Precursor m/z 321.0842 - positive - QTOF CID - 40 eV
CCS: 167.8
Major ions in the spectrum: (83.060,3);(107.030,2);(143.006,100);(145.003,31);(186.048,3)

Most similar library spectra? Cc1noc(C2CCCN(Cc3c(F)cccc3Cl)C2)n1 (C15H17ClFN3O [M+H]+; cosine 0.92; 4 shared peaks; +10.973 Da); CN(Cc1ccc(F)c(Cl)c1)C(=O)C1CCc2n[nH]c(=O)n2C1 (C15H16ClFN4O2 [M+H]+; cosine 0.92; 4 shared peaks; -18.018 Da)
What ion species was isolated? [M+H]+
What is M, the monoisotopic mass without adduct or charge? 320.0762
Elemental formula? C13H18ClFN2O2S
Assign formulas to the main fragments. 186.048 C9H10ClFN+, 143.006 C7H5ClF+, 83.060 C4H7N2+
Structure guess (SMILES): CCS(=O)(=O)N1CCN(Cc2ccc(F)cc2Cl)CC1
Common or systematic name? 1-[(2-chloro-4-fluorophenyl)methyl]-4-(ethanesulfonyl)piperazine
